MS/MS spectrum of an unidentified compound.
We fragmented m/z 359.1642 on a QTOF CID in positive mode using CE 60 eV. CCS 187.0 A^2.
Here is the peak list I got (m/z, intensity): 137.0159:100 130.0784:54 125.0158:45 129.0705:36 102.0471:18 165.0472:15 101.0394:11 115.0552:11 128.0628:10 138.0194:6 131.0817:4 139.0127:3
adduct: [M+H]+
formula: C19H23ClN4O
smiles: O=C(N1CCCC(Cn2cncn2)C1)C1(c2ccc(Cl)cc2)CCC1
name: 1-[1-(4-chlorophenyl)cyclobutanecarbonyl]-3-[(1H-1,2,4-triazol-1-yl)methyl]piperidine
